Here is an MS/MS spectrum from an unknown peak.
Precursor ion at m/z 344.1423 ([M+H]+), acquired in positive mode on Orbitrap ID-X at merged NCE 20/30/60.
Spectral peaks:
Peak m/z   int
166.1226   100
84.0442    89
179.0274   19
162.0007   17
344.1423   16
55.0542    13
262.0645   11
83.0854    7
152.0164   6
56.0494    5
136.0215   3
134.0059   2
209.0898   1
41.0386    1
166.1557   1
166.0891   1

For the [M+H]+ case the neutral comes to 344.1423 - 1.0073 = 343.1350 Da.
My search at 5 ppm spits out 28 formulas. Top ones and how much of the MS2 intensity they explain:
C10H17N9O5 -0.7 ppm, 96%
C18H21N3O2S -1.2 ppm, 99%
C12H20F3N3O5 -1.4 ppm, 96%
C11H18FN9OS +3.3 ppm, 96%
C15H22FN3O3S -4.6 ppm, 95%
With C18H21N3O2S, the peak at m/z 136.0215 becomes C7H6NS+; with C10H17N9O5 it stays unassigned.
Fragment-based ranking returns C18H21N3O2S; error = -1.2 ppm, RDBE = 10.
Sub-formulas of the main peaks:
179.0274 C8H7N2OS+, loss of C10H15NO
166.1226 C10H16NO+, loss of C8H6N2OS
162.0007 C8H4NOS+, loss of C10H18N2O
84.0442 C4H6NO+, loss of C14H16N2OS
55.0542 C4H7+, loss of C14H15N3O2S
Product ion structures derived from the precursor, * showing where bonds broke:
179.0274 *NC(=O)c1cnc2ccsc2c1
166.1226 *C1CC(=O)N(C2CCCCC2)C1
162.0007 *C(=O)c1cnc2ccsc2c1
84.0442 *C1CC(=O)N(*)C1
Our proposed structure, O=C(NC1CC(=O)N(C2CCCCC2)C1)c1cnc2ccsc2c1, matches the formula C18H21N3O2S.
